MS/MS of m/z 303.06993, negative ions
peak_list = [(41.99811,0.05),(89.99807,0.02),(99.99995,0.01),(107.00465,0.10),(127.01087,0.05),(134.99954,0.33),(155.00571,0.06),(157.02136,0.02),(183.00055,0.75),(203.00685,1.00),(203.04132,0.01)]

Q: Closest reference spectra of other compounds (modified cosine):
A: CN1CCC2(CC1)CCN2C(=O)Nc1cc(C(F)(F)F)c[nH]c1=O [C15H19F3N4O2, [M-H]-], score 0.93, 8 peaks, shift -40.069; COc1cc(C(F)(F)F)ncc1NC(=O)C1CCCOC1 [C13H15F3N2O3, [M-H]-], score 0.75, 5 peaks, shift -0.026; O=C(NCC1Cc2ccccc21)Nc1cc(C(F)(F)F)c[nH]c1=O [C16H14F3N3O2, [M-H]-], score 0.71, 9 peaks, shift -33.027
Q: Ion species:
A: [M-H]-
Q: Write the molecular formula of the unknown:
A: C11H11F3N4O3
Q: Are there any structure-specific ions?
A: 41.99811 = cyanate
Q: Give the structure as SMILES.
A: O=C1CN(C(=O)Nc2cc(C(F)(F)F)c[nH]c2=O)CCN1
Q: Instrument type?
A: Orbitrap ID-X
Q: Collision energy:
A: NCE 60
